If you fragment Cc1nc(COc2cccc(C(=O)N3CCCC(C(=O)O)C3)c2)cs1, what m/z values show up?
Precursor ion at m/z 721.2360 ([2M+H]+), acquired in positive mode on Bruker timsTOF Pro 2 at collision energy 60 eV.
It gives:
mz,intensity,formula
232.043,100,C12H10NO2S+
204.048,7,C11H10NOS+
112.022,40,C5H6NS+
